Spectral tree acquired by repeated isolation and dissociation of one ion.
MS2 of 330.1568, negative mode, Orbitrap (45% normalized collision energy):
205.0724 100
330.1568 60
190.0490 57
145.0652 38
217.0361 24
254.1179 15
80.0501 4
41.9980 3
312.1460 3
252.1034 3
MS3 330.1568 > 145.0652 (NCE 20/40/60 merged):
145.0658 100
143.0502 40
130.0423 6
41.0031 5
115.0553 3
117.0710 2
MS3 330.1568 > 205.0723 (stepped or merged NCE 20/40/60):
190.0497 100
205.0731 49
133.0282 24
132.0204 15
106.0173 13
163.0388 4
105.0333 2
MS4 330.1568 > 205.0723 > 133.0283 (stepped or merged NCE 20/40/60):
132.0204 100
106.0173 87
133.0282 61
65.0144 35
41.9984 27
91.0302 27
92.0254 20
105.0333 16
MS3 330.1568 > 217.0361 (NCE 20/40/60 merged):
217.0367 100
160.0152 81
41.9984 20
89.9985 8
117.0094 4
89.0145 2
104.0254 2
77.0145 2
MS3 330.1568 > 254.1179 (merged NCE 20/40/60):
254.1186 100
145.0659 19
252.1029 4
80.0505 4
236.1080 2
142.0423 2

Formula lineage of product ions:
C16H20N5O3- -(C7H11NO)-> C9H9N4O2-
C16H20N5O3- -(C7H15N)-> C9H5N4O3-
1. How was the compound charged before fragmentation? [M-H]-
2. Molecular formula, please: C16H21N5O3
3. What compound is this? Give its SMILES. Cn1c(=O)c2cc(NC(=O)CCC3CCNC3)cnc2n(C)c1=O
